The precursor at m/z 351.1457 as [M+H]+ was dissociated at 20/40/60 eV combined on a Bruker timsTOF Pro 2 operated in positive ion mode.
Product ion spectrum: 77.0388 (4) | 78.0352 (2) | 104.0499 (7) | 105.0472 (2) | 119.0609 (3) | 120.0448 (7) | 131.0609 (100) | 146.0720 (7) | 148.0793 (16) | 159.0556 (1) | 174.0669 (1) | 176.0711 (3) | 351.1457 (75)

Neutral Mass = 350.1379
Precursor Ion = C19H19N4O3+
Diagnostic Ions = 77.0388 = phenyl
Formula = C19H18N4O3
Smiles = CC1Oc2ccccc2N(CC(=O)NCc2ccn3ccnc3c2)C1=O
